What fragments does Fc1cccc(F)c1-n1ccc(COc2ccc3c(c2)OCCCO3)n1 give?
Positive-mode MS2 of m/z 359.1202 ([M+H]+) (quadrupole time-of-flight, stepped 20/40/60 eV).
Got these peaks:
120.025	4
140.031	15
153.039	15
166.047	6
173.052	4
193.058	100
359.121	17
